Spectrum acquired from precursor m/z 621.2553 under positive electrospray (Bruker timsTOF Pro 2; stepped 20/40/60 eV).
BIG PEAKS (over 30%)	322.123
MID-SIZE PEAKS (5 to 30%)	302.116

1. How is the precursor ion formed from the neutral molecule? [2M+Na]+
2. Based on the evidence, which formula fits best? C15H19F2NO3
